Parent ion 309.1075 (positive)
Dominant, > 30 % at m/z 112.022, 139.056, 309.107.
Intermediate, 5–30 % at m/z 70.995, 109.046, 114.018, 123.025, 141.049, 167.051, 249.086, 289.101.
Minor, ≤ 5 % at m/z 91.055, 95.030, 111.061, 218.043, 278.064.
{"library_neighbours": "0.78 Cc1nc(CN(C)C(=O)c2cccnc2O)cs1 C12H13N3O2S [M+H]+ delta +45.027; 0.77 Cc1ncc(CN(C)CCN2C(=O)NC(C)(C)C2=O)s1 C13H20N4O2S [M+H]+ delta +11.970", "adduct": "[M+H]+", "formula": "C15H17FN2O2S", "fragments": "289.101 C15H17N2O2S+; 249.086 C13H14FN2S+; 167.051 C9H8FO2+; 139.056 C8H8FO+; 109.046 C7H6F+; 95.030 C6H4F+", "neutral_losses": "FH (hydrogen fluoride) to 289.101", "rdbe": "8", "smiles": "COC(=O)C(c1ccc(F)cc1)N(C)Cc1csc(C)n1", "instrument": "Bruker timsTOF Pro 2", "collision_energy": "20/40/60 eV combined", "ccs": "167.5"}
